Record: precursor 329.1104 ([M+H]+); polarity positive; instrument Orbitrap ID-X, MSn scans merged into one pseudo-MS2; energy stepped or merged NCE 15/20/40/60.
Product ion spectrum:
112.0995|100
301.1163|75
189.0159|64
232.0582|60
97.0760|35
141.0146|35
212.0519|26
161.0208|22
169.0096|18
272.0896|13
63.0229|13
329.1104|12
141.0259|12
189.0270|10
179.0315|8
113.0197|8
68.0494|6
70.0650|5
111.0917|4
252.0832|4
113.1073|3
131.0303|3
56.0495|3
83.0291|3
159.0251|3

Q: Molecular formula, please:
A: C15H15F3N2O3
Q: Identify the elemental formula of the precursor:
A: C15H16F3N2O3+
Q: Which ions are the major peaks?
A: 301.1163 C14H16F3N2O2+, 189.0159 C8H4F3O2+, 112.0995 C6H12N2+
Q: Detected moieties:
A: amide; lactam; phenol; benzene ring; piperazine; trifluoromethyl
Q: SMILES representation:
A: O=C(c1cc(O)ccc1C(F)(F)F)N1CCN(C2CC2)C(=O)C1
